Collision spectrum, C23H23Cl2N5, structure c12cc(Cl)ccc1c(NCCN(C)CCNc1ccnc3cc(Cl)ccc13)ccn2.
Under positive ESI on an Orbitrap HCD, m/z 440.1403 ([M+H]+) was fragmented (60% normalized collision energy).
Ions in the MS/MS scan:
58.065=0.163 (C3H8N+) / 164.026=0.106 (C9H7ClN+) / 169.076=0.072 (C11H9N2+) / 170.083=0.064 (C11H10N2+) / 177.034=0.266 / 178.042=0.052 / 191.037=0.047 (C10H8ClN2+) / 205.053=1.000 (C11H10ClN2+) / 262.112=0.048
